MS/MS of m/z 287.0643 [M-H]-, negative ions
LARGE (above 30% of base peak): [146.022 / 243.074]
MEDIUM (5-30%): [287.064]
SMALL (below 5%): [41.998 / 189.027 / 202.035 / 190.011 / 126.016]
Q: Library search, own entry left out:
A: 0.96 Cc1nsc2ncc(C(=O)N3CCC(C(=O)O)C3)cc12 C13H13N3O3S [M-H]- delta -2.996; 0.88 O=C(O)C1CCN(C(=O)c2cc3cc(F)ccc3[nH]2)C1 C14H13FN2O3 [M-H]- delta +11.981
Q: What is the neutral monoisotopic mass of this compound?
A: 288.0722
Q: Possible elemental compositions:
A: C11H22Cl2O2S (-0.6 ppm), C18H12N2S (-1.9 ppm), C12H11F3N2O3 (-2.1 ppm), C7H17FN4O3S2 (-3.6 ppm), C14H15ClF2O2 (-4.5 ppm); 25 CHNOPSFCl formulas within 5 ppm
Q: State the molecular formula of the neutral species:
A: C12H11F3N2O3
Q: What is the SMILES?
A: O=C(O)C1CCN(C(=O)c2ccc(C(F)(F)F)cn2)C1
Q: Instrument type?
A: Orbitrap ID-X
Q: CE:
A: NCE 30
